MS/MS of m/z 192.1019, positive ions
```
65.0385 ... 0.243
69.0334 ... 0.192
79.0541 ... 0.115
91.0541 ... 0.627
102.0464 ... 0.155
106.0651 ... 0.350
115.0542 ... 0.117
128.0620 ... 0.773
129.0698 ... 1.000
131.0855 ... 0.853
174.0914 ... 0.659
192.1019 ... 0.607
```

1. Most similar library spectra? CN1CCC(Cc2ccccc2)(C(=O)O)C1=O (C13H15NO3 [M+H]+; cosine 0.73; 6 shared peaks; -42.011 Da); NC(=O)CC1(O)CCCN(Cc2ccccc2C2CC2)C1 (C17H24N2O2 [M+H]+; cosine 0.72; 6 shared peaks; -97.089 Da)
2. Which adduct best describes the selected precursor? [M+H]+
3. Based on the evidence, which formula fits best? C11H13NO2
4. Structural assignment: O=C(O)C1CCNC1c1ccccc1
5. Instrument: Orbitrap ID-X, MSn scans merged into one pseudo-MS2
6. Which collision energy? stepped or merged NCE 20/30/40/60
